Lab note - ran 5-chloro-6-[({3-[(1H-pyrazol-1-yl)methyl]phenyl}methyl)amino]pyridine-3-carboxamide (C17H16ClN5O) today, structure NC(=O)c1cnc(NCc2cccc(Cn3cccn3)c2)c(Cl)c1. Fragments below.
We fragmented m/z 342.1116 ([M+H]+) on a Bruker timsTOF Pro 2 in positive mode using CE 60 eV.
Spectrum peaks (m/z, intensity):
{77.039 ... 69 (C6H5+); 91.055 ... 52 (C7H7+); 103.055 ... 75 (C8H7+); 111.996 ... 91 (C5H3ClN+); 120.081 ... 46 (C8H10N+); 129.058 ... 31; 143.073 ... 37; 144.081 ... 57; 155.001 ... 100 (C6H4ClN2O+); 156.069 ... 55 (C10H8N2+); 170.085 ... 38; 171.092 ... 31 (C11H11N2+); 193.077 ... 50 (C13H9N2+); 237.091 ... 36; 238.098 ... 68 (C14H12N3O+); 258.044 ... 62 (C13H9ClN3O+)}
CCS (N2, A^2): 173.3
